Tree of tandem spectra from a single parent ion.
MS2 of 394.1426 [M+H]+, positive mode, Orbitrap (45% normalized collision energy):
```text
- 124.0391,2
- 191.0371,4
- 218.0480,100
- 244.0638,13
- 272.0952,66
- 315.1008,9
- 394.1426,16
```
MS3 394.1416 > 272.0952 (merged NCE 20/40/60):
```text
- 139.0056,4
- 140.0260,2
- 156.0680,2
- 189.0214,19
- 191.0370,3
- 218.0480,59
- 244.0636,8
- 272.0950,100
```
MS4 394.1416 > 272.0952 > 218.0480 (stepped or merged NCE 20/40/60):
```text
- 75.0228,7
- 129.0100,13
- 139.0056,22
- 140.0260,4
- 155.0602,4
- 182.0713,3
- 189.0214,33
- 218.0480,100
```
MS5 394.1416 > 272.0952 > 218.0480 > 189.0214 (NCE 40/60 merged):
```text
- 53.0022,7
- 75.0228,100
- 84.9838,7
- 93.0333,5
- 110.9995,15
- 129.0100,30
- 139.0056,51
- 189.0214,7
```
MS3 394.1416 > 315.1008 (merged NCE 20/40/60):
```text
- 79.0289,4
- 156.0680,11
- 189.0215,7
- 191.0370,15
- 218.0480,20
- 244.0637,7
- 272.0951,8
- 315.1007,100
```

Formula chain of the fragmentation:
C21H21ClN5O+ -(C6H6N2O)-> C15H15ClN3+ -(C4H6)-> C11H9ClN3+ -(CH3N)-> C10H6ClN2+
C21H21ClN5O+ -(C5H5N)-> C16H16ClN4O+
{"formula": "C21H20ClN5O", "smiles": "O=C(NC1CCN(c2ccc(-c3ccccc3Cl)nn2)CC1)c1ccccn1"}
